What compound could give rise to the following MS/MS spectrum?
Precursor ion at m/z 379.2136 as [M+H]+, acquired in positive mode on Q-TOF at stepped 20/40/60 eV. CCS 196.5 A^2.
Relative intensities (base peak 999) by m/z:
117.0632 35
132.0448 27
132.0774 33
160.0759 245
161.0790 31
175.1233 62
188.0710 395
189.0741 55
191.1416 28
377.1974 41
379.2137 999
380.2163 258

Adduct [M+H]+ -> M = 379.2136 - 1.0073 = 378.2063 Da
Accurate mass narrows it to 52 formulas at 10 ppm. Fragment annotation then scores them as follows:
C19H27FN4O3 -1.0 ppm, 71%
C22H26N4O2 +2.0 ppm, 69%
C20H31N2O3P -2.4 ppm, 60%
C19H30N4O2S -6.9 ppm, 70%
Equal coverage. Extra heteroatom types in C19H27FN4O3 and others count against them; C22H26N4O2 stands (+2.0 ppm, RDBE 12).
Fragment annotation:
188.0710 C11H10NO2+, loss of C11H17N3
175.1233 C11H15N2+, loss of C11H12N2O2
160.0759 C10H10NO+, loss of C12H17N3O
Here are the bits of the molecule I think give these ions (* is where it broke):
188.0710 *C(=O)c1cccc(N2CCCC2=O)c1
175.1233 *Cc1ccnc(N2CCCCC2)c1
160.0759 *c1cccc(N2CCCC2=O)c1
Name: 3-(2-oxopyrrolidin-1-yl)-N-{[2-(piperidin-1-yl)pyridin-4-yl]methyl}benzamide; Formula: C22H26N4O2; SMILES: O=C(NCc1ccnc(N2CCCCC2)c1)c1cccc(N2CCCC2=O)c1
